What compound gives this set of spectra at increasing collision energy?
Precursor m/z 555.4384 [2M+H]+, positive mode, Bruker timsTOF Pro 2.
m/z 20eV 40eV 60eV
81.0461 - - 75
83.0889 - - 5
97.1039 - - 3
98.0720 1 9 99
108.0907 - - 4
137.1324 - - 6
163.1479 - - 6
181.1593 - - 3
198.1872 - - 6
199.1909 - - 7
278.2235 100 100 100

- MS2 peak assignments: 278.2235 C16H28N3O+, 98.0720 C4H8N3+, 81.0461 C4H5N2+
- Best-fit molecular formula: C16H27N3O
- 2D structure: CC(C)(C)C1CCC(CC(=O)NCc2ncc[nH]2)CC1
